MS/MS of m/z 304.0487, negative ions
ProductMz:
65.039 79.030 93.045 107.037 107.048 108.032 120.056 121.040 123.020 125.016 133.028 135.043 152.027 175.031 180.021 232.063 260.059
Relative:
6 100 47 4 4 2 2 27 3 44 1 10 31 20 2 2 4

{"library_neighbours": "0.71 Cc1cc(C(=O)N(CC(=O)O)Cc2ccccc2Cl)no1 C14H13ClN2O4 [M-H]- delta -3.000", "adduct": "[M-H]-", "neutral_mass": "305.0567", "candidate_formulas": "C12H14ClF2N3S (-1.7 ppm), C14H12ClN3O3 (-2.4 ppm), C14H15Cl2F2N (+3.3 ppm), C6H14Cl2FN7O2 (-3.4 ppm), C13H4FN9 (-4.6 ppm); 29 CHNOPSFCl formulas within 5 ppm", "formula": "C14H12ClN3O3", "neutral_losses": "CO2 (carbon dioxide) to 260.059", "smiles": "c1cnncc1C(=O)N(CC(=O)O)Cc1ccc(Cl)cc1", "instrument": "Orbitrap ID-X", "collision_energy": "NCE 30%"}
